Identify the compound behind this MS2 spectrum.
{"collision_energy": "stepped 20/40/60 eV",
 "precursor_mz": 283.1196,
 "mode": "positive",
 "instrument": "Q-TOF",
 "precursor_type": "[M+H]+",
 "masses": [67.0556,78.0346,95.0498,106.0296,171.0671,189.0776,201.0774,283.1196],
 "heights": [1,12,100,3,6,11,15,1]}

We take [M+H]+, so the intact neutral weighs 283.1196 - 1.0073 = 282.1123 Da.
Tolerance 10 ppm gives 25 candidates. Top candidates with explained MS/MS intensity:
C15H14N4O2 +2.3 ppm, 100%
C13H19N2O3P -3.6 ppm, 100%
C14H19ClN2O2 -4.2 ppm, 100%
Rather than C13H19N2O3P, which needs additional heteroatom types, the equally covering C15H14N4O2 is selected (+2.3 ppm, RDBE 11).
Fragment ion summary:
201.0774 C10H9N4O+, loss of C5H6O
189.0776 C9H9N4O+, loss of C6H6O
171.0671 C9H7N4+, loss of C6H8O2
95.0498 C6H7O+, loss of C9H8N4O
78.0346 C5H4N+, loss of C10H11N3O2
Putative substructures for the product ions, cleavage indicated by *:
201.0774 *Cn1nccc1NC(=O)c1ccccn1
189.0776 *n1nccc1NC(=O)c1ccccn1
95.0498 *Cc1ccc(C)o1
78.0346 *c1ccccn1
Best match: Cc1ccc(Cn2nccc2NC(=O)c2ccccn2)o1 [C15H14N4O2]
